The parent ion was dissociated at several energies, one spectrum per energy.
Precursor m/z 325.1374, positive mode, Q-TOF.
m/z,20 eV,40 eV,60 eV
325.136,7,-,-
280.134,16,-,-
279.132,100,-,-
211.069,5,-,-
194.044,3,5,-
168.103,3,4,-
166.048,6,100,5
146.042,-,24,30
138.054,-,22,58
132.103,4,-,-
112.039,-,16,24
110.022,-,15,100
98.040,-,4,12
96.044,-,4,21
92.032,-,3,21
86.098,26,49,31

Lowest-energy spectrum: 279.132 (C12H18F3N2O2+) on top. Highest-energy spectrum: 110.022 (C3H3F3N+) on top.
Precursor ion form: [M+H]+. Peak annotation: 279.132 C12H18F3N2O2+, 166.048 C6H7F3NO+, 112.039 C5H6NO2+, 110.022 C3H3F3N+, 96.044 C5H6NO+, 92.032 C3H4F2N+, 86.098 C5H12N+. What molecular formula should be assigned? C13H19F3N2O4. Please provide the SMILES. C(N1CC(C(=O)NC(CC(C)C)C(=O)O)CC1=O)C(F)(F)F. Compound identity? (2S)-4-methyl-2-{[5-oxo-1-(2,2,2-trifluoroethyl)pyrrolidin-3-yl]formamido}pentanoic acid.
